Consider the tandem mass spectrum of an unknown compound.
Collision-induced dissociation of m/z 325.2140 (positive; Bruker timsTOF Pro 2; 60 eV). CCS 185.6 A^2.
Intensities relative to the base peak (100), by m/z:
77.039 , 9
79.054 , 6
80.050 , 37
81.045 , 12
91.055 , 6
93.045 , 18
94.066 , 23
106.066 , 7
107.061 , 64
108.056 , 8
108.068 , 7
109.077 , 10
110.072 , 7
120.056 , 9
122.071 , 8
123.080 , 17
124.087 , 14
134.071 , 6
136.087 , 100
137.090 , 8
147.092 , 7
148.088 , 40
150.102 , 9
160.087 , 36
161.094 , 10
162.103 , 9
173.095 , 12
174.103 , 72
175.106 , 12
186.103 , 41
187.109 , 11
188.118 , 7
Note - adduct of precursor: [M+H]+. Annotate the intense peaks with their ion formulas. 186.103 C11H12N3+, 174.103 C10H12N3+, 160.087 C9H10N3+, 148.088 C8H10N3+, 136.087 C7H10N3+, 107.061 C6H7N2+, 94.066 C6H8N+, 80.050 C5H6N+. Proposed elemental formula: C18H24N6. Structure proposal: Cc1cnc(N2CC(c3nc(C4CC4)n[nH]3)C(C3CC3)C2)nc1C.
